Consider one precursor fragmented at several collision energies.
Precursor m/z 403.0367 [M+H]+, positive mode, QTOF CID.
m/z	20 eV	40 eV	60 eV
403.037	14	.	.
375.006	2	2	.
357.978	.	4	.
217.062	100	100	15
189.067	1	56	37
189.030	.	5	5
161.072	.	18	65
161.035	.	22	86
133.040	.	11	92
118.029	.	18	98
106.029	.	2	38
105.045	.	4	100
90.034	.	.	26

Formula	C18H12Cl2N4O3
Smiles	CCn1c(=O)[nH]c2cc(-c3nc(-c4c(Cl)cccc4Cl)no3)ccc2c1=O
Name	7-[3-(2,6-dichlorophenyl)-1,2,4-oxadiazol-5-yl]-3-ethyl-1,2,3,4-tetrahydroquinazoline-2,4-dione
